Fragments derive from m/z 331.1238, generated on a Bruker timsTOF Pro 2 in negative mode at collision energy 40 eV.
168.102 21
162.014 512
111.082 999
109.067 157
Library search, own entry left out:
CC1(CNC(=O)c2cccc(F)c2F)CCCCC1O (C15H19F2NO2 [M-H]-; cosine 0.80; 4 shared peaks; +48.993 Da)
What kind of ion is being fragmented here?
[M-H]-
What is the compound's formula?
C16H20N4O2S
Assign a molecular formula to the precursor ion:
C16H19N4O2S-
Structure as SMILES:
CC1(CNC(=O)c2cnc(-c3ncccn3)s2)CCCCC1O
